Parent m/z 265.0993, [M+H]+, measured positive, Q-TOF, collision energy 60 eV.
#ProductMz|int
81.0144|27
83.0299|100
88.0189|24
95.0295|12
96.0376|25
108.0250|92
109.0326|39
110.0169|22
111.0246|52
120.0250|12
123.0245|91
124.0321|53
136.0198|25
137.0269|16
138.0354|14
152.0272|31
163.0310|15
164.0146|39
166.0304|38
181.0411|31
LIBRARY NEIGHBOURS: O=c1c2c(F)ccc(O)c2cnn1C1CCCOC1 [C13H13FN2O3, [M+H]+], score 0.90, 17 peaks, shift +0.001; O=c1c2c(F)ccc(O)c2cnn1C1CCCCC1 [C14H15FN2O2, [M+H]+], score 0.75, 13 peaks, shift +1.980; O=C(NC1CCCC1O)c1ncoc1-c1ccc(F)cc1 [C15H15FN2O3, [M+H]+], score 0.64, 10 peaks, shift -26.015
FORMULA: C13H13FN2O3
FRAGMENTS: 181.0411 C8H6FN2O2+, 164.0146 C8H3FNO2+, 163.0310 C8H4FN2O+
GROUPS: phenol; benzene ring; aryl fluoride
SMILES: O=c1c2c(F)ccc(O)c2cnn1C1CCOCC1
